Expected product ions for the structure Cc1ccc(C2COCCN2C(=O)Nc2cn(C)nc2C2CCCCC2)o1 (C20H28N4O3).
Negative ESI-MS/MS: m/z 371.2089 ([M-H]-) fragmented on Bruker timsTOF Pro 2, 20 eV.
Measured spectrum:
371.209 39
204.115 6
166.087 54
136.076 100
95.050 5
